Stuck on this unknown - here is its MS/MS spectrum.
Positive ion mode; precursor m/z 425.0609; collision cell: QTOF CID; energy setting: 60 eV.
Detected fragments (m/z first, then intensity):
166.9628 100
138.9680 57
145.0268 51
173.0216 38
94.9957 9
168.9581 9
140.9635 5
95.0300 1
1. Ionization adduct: [M+H]+
2. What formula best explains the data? C19H15F3N2O2S2
3. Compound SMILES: O=C(c1cc2sccc2s1)N1CCN(C(=O)c2ccccc2C(F)(F)F)CC1
